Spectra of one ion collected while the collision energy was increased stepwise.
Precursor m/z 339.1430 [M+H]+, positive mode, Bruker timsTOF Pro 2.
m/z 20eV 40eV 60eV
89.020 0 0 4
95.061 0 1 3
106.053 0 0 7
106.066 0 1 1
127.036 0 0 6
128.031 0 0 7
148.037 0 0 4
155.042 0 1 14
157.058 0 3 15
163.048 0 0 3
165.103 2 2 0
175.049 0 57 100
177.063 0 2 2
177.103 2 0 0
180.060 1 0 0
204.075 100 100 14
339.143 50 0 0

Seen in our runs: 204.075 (C8H9F3N3+) tops the low-energy scan, 175.049 (C7H6F3N2+) tops the high-energy scan.
1. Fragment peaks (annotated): 204.075 C8H9F3N3+; 175.049 C7H6F3N2+
2. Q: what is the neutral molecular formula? C16H17F3N4O
3. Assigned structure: O=C(CCN1CCc2[nH]nc(C(F)(F)F)c2C1)Nc1ccccc1
